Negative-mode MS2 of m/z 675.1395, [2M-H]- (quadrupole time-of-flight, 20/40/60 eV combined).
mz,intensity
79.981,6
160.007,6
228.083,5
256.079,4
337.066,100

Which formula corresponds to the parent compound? C15H15FN2O4S. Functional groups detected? amide, sulfonamide, benzene ring, furan, aryl fluoride. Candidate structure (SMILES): NS(=O)(=O)c1cc(C(=O)Nc2ccc(C3CC3)c(F)c2)oc1C. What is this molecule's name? N-(4-cyclopropyl-3-fluorophenyl)-5-methyl-4-sulfamoylfuran-2-carboxamide.
